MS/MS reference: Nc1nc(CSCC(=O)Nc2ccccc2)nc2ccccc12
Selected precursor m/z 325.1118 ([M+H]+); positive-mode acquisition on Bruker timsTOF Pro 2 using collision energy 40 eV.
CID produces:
119.0610 [0.02] 129.0451 [0.12][C8H5N2+] 158.0718 [0.03][C9H8N3+] 159.0794 [0.07] 173.0173 [0.05][C9H5N2S+] 190.0438 [1.00][C9H8N3S+] 204.0594 [0.09][C10H10N3S+]
CCS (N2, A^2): 176.7
